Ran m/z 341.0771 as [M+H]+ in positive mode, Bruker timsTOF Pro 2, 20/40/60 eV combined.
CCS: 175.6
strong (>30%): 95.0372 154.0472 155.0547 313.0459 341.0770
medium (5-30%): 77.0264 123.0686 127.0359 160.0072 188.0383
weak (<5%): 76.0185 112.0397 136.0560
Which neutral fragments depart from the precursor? C2H4 (ethylene) to 313.0459. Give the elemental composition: C15H14F2N2O3S. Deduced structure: CCOc1ccc(S(=O)(=O)N2CCc3c(F)cc(F)cc32)cn1. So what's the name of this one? 1-[(6-ethoxypyridin-3-yl)sulfonyl]-4,6-difluoro-2,3-dihydro-1H-indole.
